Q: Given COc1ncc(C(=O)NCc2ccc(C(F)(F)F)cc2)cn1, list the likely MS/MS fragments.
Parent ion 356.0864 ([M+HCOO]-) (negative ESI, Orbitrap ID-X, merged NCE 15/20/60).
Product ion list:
{"mz": [44.998, 94.017, 95.025, 109.041, 145.027, 200.032, 310.080], "RelativeIntensity": [3, 2, 35, 8, 3, 4, 100], "assignment": ["", "C4H2N2O-", "C4H3N2O-", "C5H5N2O-", "C7H4F3-", "C9H5F3NO-", "C14H11F3N3O2-"]}
